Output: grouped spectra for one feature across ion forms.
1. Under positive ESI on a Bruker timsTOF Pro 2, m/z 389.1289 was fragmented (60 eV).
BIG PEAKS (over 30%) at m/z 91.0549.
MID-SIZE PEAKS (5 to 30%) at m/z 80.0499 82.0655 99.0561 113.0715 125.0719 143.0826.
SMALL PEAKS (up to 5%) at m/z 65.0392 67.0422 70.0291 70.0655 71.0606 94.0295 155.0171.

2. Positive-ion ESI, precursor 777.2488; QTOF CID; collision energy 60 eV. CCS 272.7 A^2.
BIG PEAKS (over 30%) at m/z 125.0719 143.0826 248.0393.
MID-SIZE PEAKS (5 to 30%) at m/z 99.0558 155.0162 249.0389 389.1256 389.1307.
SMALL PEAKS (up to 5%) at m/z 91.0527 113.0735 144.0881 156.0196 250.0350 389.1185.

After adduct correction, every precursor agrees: 388.1216 from 389.1289 as [M+H]+; 388.1208 from 777.2488 as [2M+H]+.
Formula: C18H20N4O4S
Which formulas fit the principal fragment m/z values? from the [M+H]+ precursor, 125.0719 C6H9N2O+; 113.0715 C5H9N2O+; 99.0561 C4H7N2O+; 91.0549 C7H7+; 82.0655 C5H8N+
Compound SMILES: O=S(=O)(c1ccc(C)cc1)n1ccc(C(=O)N2CC(N3CCNC3=O)C2)c1
